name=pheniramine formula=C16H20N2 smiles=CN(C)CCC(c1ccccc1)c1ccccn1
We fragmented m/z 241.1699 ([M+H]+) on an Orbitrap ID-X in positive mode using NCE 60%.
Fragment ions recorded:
91.0540 (175, C7H7+), 117.0572 (38, C8H7N+), 118.0650 (120, C8H8N+), 119.0729 (29, C8H9N+), 167.0731 (658, C12H9N+), 168.0809 (999, C12H10N+), 194.0967 (36, C14H12N+), 196.1123 (855, C14H14N+)
